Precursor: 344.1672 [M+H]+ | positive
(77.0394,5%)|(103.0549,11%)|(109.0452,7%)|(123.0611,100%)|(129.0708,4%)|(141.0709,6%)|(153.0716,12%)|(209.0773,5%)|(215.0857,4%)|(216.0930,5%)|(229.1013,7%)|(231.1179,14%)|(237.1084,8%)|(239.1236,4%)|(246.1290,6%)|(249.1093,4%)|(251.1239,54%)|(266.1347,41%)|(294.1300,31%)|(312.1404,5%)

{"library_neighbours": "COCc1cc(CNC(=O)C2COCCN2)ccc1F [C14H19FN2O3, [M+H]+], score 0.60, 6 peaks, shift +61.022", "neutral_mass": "343.1584", "candidate_formulas": "C17H23F2NO4 (+1.2 ppm), C11H25N3O9 (+2.5 ppm), C18H19F2N5 (-2.7 ppm), C20H22FNO3 (+4.5 ppm); 45 CHNOPSFCl formulas within 10 ppm", "formula": "C20H22FNO3", "name": "N-{[4-fluoro-3-(methoxymethyl)phenyl]methyl}-2-hydroxy-1,2,3,4-tetrahydronaphthalene-2-carboxamide", "smiles": "COCc1cc(CNC(=O)C2(O)CCc3ccccc3C2)ccc1F", "instrument": "Bruker timsTOF Pro 2", "collision_energy": "stepped 20/40/60 eV"}
